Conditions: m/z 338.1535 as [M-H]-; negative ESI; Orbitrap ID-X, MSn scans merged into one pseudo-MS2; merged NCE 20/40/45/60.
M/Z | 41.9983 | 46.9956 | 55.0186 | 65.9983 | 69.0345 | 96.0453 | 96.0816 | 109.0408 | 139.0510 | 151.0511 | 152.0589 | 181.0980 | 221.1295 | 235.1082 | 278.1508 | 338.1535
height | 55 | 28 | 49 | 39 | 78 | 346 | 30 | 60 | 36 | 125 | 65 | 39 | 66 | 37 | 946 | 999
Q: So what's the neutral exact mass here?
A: 339.1617
Q: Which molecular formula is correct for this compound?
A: C16H25N3O3S
Q: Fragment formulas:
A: 278.1508 C14H20N3O3-; 221.1295 C12H17N2O2-; 152.0589 C7H8N2O2-; 151.0511 C7H7N2O2-; 109.0408 C5H5N2O-; 96.0453 C5H6NO-; 69.0345 C4H5O-; 41.9983 CNO-
Q: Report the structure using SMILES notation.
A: Cc1noc(C)c1C(=O)NCC1(N2CCSCC2)CCOCC1
